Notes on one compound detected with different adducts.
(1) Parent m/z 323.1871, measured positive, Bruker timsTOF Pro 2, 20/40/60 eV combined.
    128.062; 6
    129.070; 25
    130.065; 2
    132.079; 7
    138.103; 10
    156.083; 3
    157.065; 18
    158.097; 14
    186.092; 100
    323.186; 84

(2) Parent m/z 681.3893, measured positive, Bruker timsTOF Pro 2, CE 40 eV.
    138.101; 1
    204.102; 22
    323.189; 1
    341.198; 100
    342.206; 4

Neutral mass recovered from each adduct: 340.1904 from 323.1871 as [M+H-H2O]+; 340.1910 from 681.3893 as [2M+H]+.
Formula: C19H24N4O2
Fragments: from the [2M+H]+ precursor, 341.198 C19H25N4O2+; 204.102 C12H14NO2+
Smiles: O=C(O)C1CN(Cc2nnc3n2CCCCC3)CC1c1ccccc1
